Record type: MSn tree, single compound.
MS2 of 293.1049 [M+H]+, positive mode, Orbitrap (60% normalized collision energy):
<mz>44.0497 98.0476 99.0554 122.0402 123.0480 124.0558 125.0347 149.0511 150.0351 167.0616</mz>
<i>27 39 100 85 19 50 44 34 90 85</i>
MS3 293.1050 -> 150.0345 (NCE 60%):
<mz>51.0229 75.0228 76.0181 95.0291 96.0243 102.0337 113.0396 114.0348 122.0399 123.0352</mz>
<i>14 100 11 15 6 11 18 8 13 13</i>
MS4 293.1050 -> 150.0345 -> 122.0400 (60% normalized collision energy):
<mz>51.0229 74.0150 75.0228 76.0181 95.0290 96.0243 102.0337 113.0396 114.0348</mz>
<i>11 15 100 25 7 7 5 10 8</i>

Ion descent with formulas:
C13H14FN4O3+ -(C5H9N3O2)-> C8H5FNO+ -(CO)-> C7H5FN+
Which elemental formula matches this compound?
C13H13FN4O3
Assigned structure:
Cc1cc(NC(=O)CNc2ccc(F)c(C(N)=O)c2)no1
Best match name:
2-fluoro-5-({[(5-methyl-1,2-oxazol-3-yl)carbamoyl]methyl}amino)benzamide
